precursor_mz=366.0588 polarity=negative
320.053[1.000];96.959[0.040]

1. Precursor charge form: [M+HCOO]-
2. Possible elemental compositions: C13H17ClFNO3S (+1.3 ppm), C22H11NS (-1.9 ppm), C11H19ClF3NS2 (+2.0 ppm); 39 CHNOPSFCl formulas within 5 ppm
3. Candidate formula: C13H17ClFNO3S
4. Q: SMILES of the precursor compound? O=S(=O)(Cc1ccc(F)c(Cl)c1)NC1CCCOCC1
5. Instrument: Orbitrap ID-X
6. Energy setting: 15% (normalized)
